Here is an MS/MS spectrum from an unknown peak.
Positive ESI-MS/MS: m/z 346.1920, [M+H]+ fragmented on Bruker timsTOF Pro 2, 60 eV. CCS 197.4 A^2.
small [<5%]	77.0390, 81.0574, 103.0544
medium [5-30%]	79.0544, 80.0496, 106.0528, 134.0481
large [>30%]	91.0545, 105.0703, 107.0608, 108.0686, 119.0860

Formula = C22H23N3O
Groups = amide; aniline nitrogen; benzene ring; pyridine
Smiles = N(C(=O)C(C)(C)c1ccccc1)c1ccc(NCc2ccccn2)cc1
